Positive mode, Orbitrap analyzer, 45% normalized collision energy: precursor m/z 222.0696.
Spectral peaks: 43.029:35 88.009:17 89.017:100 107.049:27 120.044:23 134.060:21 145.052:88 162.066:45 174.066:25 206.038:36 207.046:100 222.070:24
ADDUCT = [M+H]+
FRAGMENTS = 207.046 C9H9N3OS+; 206.038 C9H8N3OS+; 174.066 C9H8N3O+; 162.066 C8H8N3O+; 107.049 C7H7O+
NEUTRAL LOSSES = CH3 (a methyl radical) to 207.046; CH4S (methanethiol) to 174.066
FORMULA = C10H11N3OS
RDBE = 7
SMILES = COc1ccccc1-c1nc(SC)n[nH]1
